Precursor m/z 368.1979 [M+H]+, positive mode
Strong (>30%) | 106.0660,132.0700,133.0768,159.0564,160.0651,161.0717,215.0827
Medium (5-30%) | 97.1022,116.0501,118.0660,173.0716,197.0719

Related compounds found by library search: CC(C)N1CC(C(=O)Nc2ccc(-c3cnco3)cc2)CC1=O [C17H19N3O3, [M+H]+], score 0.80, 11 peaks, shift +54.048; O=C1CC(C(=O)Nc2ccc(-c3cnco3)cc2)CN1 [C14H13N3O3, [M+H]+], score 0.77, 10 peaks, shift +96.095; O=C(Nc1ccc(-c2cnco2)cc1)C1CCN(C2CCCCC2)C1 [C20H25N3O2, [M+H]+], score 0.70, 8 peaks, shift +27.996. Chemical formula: C21H25N3O3. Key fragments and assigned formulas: 215.0827 C12H11N2O2+; 161.0717 C9H9N2O+; 160.0651 C9H8N2O+; 159.0564 C9H7N2O+; 133.0768 C8H9N2+. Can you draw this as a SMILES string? CC1CCC(N2CC(C(=O)Nc3ccc(-c4cnco4)cc3)CC2=O)CC1. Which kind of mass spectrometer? Bruker timsTOF Pro 2. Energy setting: 60 eV. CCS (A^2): 202.6.
